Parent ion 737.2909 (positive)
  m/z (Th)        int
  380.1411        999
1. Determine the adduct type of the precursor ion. [2M+Na]+
2. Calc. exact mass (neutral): 357.1511
3. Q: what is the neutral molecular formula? C19H23N3O2S
4. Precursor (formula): C38H46N6NaO4S2+
5. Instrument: Bruker timsTOF Pro 2
6. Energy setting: 60 eV
7. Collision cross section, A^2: 262.8
